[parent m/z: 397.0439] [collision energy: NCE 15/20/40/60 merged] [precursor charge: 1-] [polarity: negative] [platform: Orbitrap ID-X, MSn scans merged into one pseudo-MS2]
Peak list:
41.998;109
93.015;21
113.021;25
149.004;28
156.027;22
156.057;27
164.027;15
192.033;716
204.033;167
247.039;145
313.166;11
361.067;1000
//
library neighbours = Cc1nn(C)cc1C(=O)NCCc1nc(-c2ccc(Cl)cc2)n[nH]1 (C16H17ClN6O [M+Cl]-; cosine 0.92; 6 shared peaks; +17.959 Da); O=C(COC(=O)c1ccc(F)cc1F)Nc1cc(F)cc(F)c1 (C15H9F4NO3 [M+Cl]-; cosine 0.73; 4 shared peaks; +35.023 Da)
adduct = [M+Cl]-
neutral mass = 362.0746
formula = C17H13ClF2N4O
precursor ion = C17H13Cl2F2N4O-
diagnostic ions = 41.998 = cyanate
rdbe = 12
smiles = O=C(NCCc1nc(-c2ccc(Cl)cc2)n[nH]1)c1cc(F)cc(F)c1
